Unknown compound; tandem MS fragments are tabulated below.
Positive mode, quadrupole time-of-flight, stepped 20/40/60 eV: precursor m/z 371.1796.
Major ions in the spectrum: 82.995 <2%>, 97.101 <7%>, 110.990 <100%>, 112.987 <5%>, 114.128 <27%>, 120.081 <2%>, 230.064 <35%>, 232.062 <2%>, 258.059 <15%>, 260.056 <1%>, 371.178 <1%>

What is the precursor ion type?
[M+H]+
From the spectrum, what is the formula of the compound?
C21H26N2O2S
Does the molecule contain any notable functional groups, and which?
amide; benzene ring; thiophene
Q: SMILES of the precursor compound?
O=C(NC(Cc1ccccc1)C(=O)NCC1CCCCC1)c1cccs1
